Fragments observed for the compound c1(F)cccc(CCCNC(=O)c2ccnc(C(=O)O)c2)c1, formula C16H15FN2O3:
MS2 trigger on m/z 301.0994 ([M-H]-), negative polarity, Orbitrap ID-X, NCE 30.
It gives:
41.998 [0.20] "CNO-"; 78.035 [0.02] "C5H4N-"; 109.046 [0.08] "C7H6F-";
121.040 [0.05] "C6H5N2O-"; 122.024 [0.20] "C6H4NO2-"; 150.072 [0.02] "C9H9FN-";
178.067 [0.05] "C10H9FNO-"; 237.103 [0.11] "C15H13N2O-"; 257.110 [1.00] "C15H14FN2O-";
301.100 [0.04] "C16H14FN2O3-"
